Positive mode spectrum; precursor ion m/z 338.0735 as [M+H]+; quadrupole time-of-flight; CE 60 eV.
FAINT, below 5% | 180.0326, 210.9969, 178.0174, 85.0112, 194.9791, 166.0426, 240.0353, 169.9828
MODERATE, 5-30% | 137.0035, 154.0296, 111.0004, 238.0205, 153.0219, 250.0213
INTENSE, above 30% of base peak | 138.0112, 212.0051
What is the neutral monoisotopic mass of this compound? 337.0652. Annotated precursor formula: C15H17ClN3O2S+. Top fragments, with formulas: 250.0213 C11H9ClN3S+; 238.0205 C10H9ClN3S+; 212.0051 C8H7ClN3S+; 180.0326 C8H7ClN3+; 111.0004 C4H3N2S+. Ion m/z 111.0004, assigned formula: C4H3N2S+. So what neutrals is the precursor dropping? C4H8O2 (C4H8O2) to 250.0213. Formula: C15H16ClN3O2S. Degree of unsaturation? 9. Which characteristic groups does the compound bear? lactone; thioether; benzene ring; aryl chloride. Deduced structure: CCn1c(SCC2CCC(=O)O2)nnc1-c1cccc(Cl)c1.
